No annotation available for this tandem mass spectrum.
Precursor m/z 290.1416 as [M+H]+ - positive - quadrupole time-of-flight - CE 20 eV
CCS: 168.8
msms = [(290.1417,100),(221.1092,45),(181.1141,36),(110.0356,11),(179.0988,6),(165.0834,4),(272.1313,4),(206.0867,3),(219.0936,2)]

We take [M+H]+, so the intact neutral weighs 290.1416 - 1.0073 = 289.1343 Da.
Of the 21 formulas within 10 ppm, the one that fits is C14H16FN5O (+1.5 ppm, RDBE 9).
Observed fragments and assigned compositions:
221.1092 C12H14FN2O+, loss of C2H3N3
181.1141 C10H14FN2+, loss of C4H3N3O
179.0988 C10H12FN2+, loss of C4H5N3O
165.0834 C9H10FN2+, loss of C5H7N3O
110.0356 C4H4N3O+, loss of C10H13FN2
Fragment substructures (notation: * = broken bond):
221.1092 *CC(=O)N1CCCN(C)c2cc(F)ccc21
181.1141 *N1CCCN(C)c2cc(F)ccc21
179.0988 *N1CCCN(C)c2cc(F)ccc21
165.0834 *N1CCCN(*)c2cc(F)ccc21
Compound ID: 1-(7-fluoro-5-methyl-2,3,4,5-tetrahydro-1H-1,5-benzodiazepin-1-yl)-2-(1H-1,2,4-triazol-1-yl)ethan-1-one; molecular formula C14H16FN5O; SMILES CN1CCCN(C(=O)Cn2cncn2)c2ccc(F)cc21
